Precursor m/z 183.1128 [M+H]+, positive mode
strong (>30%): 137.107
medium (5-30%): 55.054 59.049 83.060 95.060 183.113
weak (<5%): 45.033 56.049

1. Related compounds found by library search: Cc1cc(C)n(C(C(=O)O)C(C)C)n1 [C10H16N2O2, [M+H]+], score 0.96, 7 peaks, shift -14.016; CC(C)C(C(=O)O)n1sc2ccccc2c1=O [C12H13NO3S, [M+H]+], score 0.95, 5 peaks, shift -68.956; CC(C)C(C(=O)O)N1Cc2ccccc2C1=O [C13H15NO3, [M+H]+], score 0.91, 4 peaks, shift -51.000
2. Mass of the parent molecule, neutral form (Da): 182.1055
3. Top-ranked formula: C9H14N2O2
4. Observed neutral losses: CH2O2 (formic acid (or H2O + CO)) to 137.107
5. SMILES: O=C(O)C(C(C)C)n1cc(C)cn1
6. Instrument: Orbitrap ID-X
7. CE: stepped or merged NCE 20/30/60
